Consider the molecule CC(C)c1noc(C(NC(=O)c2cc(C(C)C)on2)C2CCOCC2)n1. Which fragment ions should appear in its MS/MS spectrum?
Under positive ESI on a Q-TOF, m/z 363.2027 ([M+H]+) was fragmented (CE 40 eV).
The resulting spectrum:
strong (>30%): 97.065 138.056
medium (5-30%): 155.082 177.103 221.129 251.140 79.055 109.077 233.129 162.080 203.118 94.065
Ion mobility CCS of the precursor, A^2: 192.3
